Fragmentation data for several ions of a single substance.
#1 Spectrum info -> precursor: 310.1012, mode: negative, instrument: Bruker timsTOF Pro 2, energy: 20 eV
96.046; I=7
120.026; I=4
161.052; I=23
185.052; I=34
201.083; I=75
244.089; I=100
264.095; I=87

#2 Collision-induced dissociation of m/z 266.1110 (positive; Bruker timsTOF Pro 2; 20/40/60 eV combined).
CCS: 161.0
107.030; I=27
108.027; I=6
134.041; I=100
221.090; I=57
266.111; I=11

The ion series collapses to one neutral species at 265.1030 from 310.1012 as [M+HCOO]-, 265.1037 from 266.1110 as [M+H]+.
{"formula": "C13H13F2N3O", "fragments": "from the [M+H]+ precursor, 221.090 C12H11F2N2+", "smiles": "N#Cc1cc(CN2CC(F)CC2C(N)=O)ccc1F"}
